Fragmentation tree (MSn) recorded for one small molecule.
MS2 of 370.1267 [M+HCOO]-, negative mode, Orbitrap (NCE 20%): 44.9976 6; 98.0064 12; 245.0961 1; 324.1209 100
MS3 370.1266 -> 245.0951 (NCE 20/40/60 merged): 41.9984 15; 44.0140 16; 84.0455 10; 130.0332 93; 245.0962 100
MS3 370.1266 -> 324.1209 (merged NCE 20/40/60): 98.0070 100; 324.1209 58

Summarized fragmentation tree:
C16H24N3O3S2- -(CH2O2)-> C15H22N3OS2-
Question: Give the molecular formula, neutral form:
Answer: C15H23N3OS2
Question: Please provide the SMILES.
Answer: O=C(NCC1CCN(C2CCSC2)CC1)Nc1cccs1
